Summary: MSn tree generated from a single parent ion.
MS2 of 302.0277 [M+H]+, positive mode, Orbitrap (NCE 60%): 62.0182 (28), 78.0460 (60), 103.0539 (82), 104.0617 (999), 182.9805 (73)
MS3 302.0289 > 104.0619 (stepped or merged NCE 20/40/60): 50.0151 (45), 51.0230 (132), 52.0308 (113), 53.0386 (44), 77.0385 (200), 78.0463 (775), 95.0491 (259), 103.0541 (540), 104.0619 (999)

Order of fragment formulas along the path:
C14H13BrN3+ -(C6H5BrN3)-> C8H8+
1. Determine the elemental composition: C14H12BrN3
2. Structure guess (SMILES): c1cnc(NCCc2ccc(Br)cc2)c(C#N)c1
3. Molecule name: 2-{[2-(4-bromophenyl)ethyl]amino}pyridine-3-carbonitrile
